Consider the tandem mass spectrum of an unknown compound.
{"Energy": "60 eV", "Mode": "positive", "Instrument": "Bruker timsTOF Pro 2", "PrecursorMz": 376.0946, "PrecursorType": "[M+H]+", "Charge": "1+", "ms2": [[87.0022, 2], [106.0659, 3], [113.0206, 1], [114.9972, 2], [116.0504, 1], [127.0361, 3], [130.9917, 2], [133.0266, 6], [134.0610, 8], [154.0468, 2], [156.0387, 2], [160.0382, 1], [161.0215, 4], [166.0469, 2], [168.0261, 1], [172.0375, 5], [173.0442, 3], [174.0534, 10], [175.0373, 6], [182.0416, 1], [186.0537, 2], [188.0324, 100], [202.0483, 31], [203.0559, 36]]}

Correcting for [M+H]+, the parent compound comes out at 376.0946 - 1.0073 = 375.0873 Da.
Note: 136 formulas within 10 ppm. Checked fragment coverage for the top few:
C10H14FN9O4S -0.1 ppm, 100%
C14H15F2N3O7 -1.3 ppm, 100%
C13H10F5N7O +1.7 ppm, 100%
C15H16F3N3O3S +2.3 ppm, 100%
C15H16F3N3O3S and C14H15F2N3O7 tie on the fragments. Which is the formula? C15H16F3N3O3S (+2.3 ppm, RDBE 8).
Candidate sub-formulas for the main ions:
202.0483 C9H7F3NO+, loss of C6H10N2O2S
188.0324 C8H5F3NO+, loss of C7H12N2O2S
175.0373 C8H6F3O+, loss of C7H11N3O2S
174.0534 C8H7F3N+, loss of C7H10N2O3S
133.0266 C6H4F3+, loss of C9H13N3O3S
These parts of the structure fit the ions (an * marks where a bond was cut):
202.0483 *N1CCOc2ccc(C(F)(F)F)cc21
175.0373 *COc1ccc(C(F)(F)F)cc1*
Note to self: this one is CC(C)n1cnc(S(=O)(=O)N2CCOc3ccc(C(F)(F)F)cc32)c1, C15H16F3N3O3S.
